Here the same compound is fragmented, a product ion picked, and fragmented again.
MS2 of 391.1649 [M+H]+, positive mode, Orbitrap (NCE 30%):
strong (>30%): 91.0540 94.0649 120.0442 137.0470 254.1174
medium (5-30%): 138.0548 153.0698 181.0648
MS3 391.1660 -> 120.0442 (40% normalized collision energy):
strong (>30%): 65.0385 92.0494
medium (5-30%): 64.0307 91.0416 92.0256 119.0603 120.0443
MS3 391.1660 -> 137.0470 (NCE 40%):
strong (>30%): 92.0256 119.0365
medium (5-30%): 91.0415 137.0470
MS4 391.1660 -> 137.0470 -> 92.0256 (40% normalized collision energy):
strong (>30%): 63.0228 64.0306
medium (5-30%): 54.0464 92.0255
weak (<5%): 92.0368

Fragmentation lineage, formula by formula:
C23H23N2O4+ -(C16H17NO3)-> C7H6NO+
C23H23N2O4+ -(C16H16NO2)-> C7H7NO2+ -(CH3NO)-> C6H4O+
- Elemental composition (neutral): C23H22N2O4
- Write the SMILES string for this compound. CCOc1cc(C=NNc2ccccc2C(=O)O)ccc1OCc1ccccc1
